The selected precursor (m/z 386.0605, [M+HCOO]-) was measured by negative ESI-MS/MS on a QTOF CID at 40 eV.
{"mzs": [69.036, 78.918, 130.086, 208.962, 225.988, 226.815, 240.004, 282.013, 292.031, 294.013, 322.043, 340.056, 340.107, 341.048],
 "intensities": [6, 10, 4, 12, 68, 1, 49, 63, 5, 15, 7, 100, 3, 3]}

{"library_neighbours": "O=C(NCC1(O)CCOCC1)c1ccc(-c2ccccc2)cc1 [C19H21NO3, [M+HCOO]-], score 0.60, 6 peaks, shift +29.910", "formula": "C15H20BrNO3", "precursor_ion": "C16H21BrNO5-", "fragments": "340.056 C15H19BrNO3-, 322.043 C15H17BrNO2-, 294.013 C13H13BrNO2-, 282.013 C12H13BrNO2-, 240.004 C10H11BrNO-, 225.988 C9H9BrNO-, 208.962 C9H6BrO-, 78.918 Br-", "smiles": "O=C(CCc1ccc(Br)cc1)NCC1(O)CCOCC1"}
